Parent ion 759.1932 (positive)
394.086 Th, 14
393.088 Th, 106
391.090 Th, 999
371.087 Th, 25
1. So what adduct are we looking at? [2M+Na]+
2. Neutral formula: C17H18F2N2O3S
3. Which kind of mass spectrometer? Bruker timsTOF Pro 2
4. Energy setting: 40 eV
5. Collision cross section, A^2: 262.0
